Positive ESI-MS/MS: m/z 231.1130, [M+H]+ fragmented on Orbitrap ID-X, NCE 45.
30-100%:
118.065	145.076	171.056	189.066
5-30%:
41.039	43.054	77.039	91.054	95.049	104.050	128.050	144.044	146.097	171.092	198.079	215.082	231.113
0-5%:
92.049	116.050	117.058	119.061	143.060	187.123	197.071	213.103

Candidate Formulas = C13H14N2O2 (+0.9 ppm), C8H17F3N2S (-3.2 ppm), C10H15FN2O3 (-4.1 ppm); 7 CHNOPSFCl formulas within 5 ppm
Formula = C13H14N2O2
Fragments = 215.082 C12H11N2O2+, 189.066 C10H9N2O2+, 171.092 C11H11N2+, 171.056 C10H7N2O+, 145.076 C9H9N2+, 128.050 C9H6N+, 43.054 C3H7+, 41.039 C3H5+
Neutral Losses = C3H6 (propene) to 189.066
Diagnostic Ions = 77.039 = phenyl
Smiles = CC(C)c1c(C(=O)O)cnn1-c1ccccc1
